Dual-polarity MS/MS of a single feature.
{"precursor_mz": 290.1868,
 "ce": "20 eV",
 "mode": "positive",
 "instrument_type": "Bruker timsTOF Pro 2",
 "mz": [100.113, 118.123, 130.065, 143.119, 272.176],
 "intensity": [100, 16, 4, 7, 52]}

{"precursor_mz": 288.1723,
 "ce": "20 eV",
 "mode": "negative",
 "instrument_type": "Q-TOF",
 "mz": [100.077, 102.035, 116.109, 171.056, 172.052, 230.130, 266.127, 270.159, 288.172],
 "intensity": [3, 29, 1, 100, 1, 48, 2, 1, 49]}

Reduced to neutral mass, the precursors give 289.1795 from 290.1868 as [M+H]+; 289.1796 from 288.1723 as [M-H]-.
1. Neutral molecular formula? C16H23N3O2
2. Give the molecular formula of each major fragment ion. from the [M+H]+ precursor, 272.176 C16H22N3O+, 143.119 C7H15N2O+, 130.065 C9H8N+, 118.123 C6H16NO+, 100.113 C6H14N+
3. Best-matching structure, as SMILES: CCN(CC(C)(C)O)C(=O)NC(C)c1cccc(C#N)c1
